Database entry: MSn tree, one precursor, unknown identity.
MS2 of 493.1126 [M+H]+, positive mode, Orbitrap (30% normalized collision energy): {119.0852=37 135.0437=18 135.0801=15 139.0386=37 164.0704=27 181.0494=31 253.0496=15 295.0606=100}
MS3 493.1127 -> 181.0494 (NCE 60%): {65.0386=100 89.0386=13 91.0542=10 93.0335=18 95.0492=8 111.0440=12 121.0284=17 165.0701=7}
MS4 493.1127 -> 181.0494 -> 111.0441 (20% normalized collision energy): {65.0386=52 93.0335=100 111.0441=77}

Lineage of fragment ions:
C26H21O10+ -(C17H12O6)-> C9H9O4+ -(C3H2O2)-> C6H7O2+
1. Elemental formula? C26H20O10
2. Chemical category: Phenylpropanoids and polyketides / 2-arylbenzofuran flavonoids
3. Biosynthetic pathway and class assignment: Shikimates and Phenylpropanoids / Lignans
4. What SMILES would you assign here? O=C(C=Cc1ccc(O)c2oc(-c3ccc(O)c(O)c3)cc12)OC(Cc1ccc(O)c(O)c1)C(=O)O
5. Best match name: Salvianolic acid C
